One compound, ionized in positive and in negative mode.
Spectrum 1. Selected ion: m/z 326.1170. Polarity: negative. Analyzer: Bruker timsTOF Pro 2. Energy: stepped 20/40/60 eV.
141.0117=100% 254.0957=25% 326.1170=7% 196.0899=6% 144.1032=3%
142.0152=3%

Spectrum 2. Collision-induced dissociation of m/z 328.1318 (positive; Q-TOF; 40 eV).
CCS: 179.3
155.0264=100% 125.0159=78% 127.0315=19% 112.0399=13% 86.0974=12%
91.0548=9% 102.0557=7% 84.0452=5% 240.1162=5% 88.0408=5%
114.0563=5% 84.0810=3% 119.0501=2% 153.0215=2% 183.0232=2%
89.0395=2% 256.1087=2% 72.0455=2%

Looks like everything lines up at 327.1243 from 326.1170 as [M-H]-; 327.1245 from 328.1318 as [M+H]+ neutral.
FORMULA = C16H22ClNO4
FRAGMENTS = from the [M+H]+ precursor, 155.0264 C8H8ClO+; 127.0315 C7H8Cl+; 125.0159 C7H6Cl+; 112.0399 C5H6NO2+; 86.0974 C5H12N+
SMILES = Cc1c(Cl)cccc1OCC(=O)N(CCC(=O)O)CC(C)C
